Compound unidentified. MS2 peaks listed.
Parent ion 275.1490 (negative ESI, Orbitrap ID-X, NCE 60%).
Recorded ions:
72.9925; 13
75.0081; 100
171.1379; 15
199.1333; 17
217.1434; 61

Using [M-H]-, the arithmetic 275.1490 + 1.0073 gives 276.1563 Da for M.
Candidate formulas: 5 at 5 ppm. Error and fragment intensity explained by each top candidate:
C10H16N10 +1.2 ppm, 0%
C14H25FO2S +1.3 ppm, 7%
C13H24O6 -3.7 ppm, 100%
m/z 75.0081 fits C13H24O6 (as C2H3O3-) and rules out C14H25FO2S.
The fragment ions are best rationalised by C13H24O6 (delta -3.7 ppm, RDBE 2).
The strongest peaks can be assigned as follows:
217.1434 C11H21O4-, loss of C2H2O2
199.1333 C11H19O3-, loss of C2H4O3
171.1379 C10H19O2-, loss of C3H4O4
75.0081 C2H3O3-, loss of C11H20O3
72.9925 C2HO3-, loss of C11H22O3
With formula C13H24O6, the structure that explains the spectrum is O=C(O)COCCCCCCCCCOCC(=O)O.
